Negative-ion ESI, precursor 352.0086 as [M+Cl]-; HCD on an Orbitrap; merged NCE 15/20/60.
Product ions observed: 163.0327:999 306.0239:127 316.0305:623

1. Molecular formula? C15H12ClN3OS
2. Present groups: urea, benzene ring, thiazole, aryl chloride
3. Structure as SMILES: Cc1cccc2sc(NC(=O)Nc3ccc(Cl)cc3)nc12
